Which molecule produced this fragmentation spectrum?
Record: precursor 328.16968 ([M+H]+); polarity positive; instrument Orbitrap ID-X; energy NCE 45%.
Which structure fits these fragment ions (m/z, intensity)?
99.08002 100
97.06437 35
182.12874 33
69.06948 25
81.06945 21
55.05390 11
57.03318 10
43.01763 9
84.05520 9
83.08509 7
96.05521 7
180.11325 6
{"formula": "C15H25N3O3S", "groups": "aniline nitrogen; sulfonamide; pyrazole", "smiles": "S(=O)(=O)(Nc1cnn(CC2CCOCC2)c1)C1CCCCC1"}
